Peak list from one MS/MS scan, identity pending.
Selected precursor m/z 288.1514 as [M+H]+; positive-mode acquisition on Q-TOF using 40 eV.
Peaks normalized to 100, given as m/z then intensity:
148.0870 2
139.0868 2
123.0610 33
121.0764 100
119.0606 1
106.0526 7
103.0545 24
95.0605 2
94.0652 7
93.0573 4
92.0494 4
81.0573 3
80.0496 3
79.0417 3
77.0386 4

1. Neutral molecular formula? C16H18FN3O
2. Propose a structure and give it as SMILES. CN(C)c1ccnc(C(=O)NCCc2ccc(F)cc2)c1
